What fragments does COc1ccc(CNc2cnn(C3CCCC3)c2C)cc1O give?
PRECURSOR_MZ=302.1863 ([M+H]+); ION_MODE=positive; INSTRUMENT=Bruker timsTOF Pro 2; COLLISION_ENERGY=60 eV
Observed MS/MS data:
{"peaks": [[94.0422, 999], [122.0369, 852], [137.0603, 667, "C8H9O2+"], [66.0473, 47, "C5H6+"], [77.0395, 46, "C6H5+"], [91.0549, 34, "C7H7+"], [79.0551, 27, "C6H7+"]]}
Collision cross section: 173.9
